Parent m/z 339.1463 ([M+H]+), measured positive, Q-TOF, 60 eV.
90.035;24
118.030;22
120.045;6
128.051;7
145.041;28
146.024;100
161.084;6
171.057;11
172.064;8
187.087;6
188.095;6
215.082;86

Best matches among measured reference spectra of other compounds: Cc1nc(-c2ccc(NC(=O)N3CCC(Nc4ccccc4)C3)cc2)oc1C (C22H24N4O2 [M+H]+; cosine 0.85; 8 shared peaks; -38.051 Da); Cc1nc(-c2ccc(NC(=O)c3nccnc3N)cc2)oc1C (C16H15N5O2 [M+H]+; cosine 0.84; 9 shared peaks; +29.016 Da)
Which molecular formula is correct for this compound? C18H18N4O3
Canonical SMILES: CCn1nc(C(=O)Nc2ccc(-c3nc(C)c(C)o3)cc2)ccc1=O
